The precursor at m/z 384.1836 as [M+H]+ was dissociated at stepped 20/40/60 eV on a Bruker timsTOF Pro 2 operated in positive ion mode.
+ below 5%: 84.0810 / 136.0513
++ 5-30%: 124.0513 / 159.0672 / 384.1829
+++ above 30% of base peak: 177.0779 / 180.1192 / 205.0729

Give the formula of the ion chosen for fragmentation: C20H23FN5O2+
Fragment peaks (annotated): 205.0729 C9H9N4O2+, 180.1192 C11H15FN+
What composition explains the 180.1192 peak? C11H15FN+
What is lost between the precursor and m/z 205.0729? C11H14FN
Neutral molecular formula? C20H22FN5O2
Any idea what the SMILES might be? C1CN(C(=O)CCc2nc3c(cnn3C)c(=O)[nH]2)CCC1c1ccc(F)cc1
